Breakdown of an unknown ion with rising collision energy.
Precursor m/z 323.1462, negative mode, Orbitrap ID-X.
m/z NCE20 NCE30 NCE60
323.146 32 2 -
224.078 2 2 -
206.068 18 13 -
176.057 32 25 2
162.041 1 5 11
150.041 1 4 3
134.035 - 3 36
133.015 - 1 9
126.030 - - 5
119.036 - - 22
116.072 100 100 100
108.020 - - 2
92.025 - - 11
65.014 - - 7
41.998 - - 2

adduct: [M-H]-
fragments: 206.068 C8H8N5O2-; 176.057 C7H6N5O-; 162.041 C6H4N5O-; 134.035 C6H4N3O-; 119.036 C5H3N4-; 116.072 C5H10NO2-
formula: C13H20N6O4
class: Organic acids and derivatives > Carboxylic acids and derivatives > Amino acids, peptides, and analogues
smiles: CC(C)C(N)C(=O)OCCOCn1cnc2c(=O)nc(N)[nH]c21
name: Valacyclovir
